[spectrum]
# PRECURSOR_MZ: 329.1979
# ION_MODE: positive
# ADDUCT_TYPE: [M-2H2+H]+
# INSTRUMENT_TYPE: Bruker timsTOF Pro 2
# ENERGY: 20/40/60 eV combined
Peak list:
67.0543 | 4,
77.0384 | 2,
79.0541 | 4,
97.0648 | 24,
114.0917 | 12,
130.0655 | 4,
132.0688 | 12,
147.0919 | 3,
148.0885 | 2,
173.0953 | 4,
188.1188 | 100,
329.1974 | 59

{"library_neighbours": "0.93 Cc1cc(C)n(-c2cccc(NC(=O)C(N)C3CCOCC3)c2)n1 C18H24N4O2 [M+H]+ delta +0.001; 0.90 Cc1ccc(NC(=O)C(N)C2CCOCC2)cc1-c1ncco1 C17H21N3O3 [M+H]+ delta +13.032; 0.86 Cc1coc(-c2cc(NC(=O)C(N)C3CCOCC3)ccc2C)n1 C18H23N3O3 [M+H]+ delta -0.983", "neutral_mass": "332.2212", "formula": "C18H28N4O2", "fragments": "188.1188 C11H14N3+; 114.0917 C6H12NO+; 97.0648 C6H9O+", "smiles": "O=C(CN1CCN(c2ccccn2)CC1)N1CCC(OCC)CC1", "name": "1-(4-ethoxypiperidin-1-yl)-2-[4-(pyridin-2-yl)piperazin-1-yl]ethan-1-one"}
